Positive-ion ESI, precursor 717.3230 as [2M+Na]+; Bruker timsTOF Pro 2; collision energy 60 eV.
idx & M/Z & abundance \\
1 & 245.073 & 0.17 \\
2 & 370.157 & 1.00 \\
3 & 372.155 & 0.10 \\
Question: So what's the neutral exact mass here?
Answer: 347.1667
Question: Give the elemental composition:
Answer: C18H25N3O2S
Question: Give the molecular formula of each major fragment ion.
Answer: 245.073 C11H14N2NaOS+
Question: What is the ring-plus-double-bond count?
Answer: 8
Question: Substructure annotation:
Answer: amide, thioether, pyridine, piperidine, pyrrolidine
Question: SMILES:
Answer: CC(Sc1ncccc1C(=O)N1CCCCC1)C(=O)N1CCCC1
